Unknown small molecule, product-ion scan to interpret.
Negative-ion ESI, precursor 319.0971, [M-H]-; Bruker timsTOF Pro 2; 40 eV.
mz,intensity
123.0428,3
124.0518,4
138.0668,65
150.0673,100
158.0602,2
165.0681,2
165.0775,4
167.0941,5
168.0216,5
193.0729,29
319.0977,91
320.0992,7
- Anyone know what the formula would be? C15H17ClN4O2
- What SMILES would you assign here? n1c(C2CCN(C(=O)c3ccc(C)cc3Cl)CC2)[nH][nH]c1=O
